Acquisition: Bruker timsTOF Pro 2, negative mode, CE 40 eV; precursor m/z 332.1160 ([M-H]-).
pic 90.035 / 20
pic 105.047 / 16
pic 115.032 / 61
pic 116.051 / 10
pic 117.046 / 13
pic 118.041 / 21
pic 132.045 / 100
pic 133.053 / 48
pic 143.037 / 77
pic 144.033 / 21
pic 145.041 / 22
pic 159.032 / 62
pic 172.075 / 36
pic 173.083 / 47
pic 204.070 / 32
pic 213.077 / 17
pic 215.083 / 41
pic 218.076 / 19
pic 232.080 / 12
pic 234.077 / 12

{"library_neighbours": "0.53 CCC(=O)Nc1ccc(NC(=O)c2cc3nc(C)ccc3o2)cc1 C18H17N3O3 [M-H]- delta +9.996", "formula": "C18H15N5O2", "fragments": "215.083 C12H11N2O2-, 159.032 C7H3N4O-, 143.037 C7H3N4-, 133.053 C6H5N4-, 118.041 C6H4N3-", "smiles": "CCc1onc(-c2ccccc2)c1C(=O)Nc1ccc2[nH]nnc2c1"}
